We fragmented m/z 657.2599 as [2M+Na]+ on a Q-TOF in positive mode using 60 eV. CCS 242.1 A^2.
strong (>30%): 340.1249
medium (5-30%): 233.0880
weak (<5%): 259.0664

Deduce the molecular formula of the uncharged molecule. C14H18F3N3O2. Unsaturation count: 6. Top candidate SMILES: CC(=O)N1CC(NC(=O)c2[nH]ccc2C)CCC1C(F)(F)F.
